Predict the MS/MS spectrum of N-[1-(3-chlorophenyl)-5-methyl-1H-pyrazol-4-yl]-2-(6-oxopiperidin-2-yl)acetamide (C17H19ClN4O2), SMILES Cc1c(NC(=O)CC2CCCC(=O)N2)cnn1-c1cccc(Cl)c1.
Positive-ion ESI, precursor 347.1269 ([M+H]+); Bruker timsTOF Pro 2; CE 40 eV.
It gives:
- large, >30%: 98.060 [C5H8NO+]	191.038 [C10H8ClN2+]	171.093	208.065 [C10H11ClN3+]
- medium, 5-30%: 250.074 [C12H13ClN3O+]	152.028	156.069 [C10H8N2+]
